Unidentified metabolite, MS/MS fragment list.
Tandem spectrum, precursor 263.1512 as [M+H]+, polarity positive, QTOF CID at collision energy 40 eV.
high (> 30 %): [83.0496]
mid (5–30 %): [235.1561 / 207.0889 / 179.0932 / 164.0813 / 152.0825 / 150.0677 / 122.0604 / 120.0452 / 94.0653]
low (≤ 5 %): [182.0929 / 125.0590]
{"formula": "C13H18N4O2", "smiles": "CC1(C(=O)N2CCC(c3cc(O)nc(N)n3)C2)CC1"}
